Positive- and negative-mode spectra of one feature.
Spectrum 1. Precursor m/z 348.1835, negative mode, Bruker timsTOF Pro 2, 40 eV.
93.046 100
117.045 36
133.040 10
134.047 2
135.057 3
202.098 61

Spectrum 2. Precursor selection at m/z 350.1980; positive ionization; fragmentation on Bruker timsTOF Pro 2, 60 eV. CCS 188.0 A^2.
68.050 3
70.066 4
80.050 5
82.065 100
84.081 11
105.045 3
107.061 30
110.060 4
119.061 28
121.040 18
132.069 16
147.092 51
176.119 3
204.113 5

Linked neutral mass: 349.1908 from 348.1835 as [M-H]-, 349.1907 from 350.1980 as [M+H]+
Suggest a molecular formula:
C20H23N5O
Exercise: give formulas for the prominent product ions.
from the [M+H]+ precursor, 147.092 C9H11N2+; 121.040 C6H5N2O+; 119.061 C7H7N2+; 107.061 C6H7N2+; 82.065 C5H8N+
Translate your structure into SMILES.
CCn1c(C2CCCN2CC(=O)Nc2cccnc2)nc2ccccc21
What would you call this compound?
2-[2-(1-ethyl-1H-1,3-benzodiazol-2-yl)pyrrolidin-1-yl]-N-(pyridin-3-yl)acetamide
